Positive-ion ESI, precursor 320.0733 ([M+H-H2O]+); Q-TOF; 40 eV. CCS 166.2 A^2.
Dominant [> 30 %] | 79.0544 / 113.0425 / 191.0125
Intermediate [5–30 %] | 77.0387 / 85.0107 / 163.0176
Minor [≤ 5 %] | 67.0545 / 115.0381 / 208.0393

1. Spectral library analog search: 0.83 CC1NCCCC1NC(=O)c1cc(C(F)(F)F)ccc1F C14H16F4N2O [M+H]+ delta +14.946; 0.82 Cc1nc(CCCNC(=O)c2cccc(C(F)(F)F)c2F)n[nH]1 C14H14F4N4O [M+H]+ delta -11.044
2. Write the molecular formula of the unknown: C14H15F4NO2S
3. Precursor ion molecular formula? C14H14F4NOS+
4. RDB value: 6
5. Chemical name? 2-fluoro-N-[(4-hydroxythian-4-yl)methyl]-3-(trifluoromethyl)benzamide
6. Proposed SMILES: C1CC(O)(CNC(=O)c2cccc(C(F)(F)F)c2F)CCS1
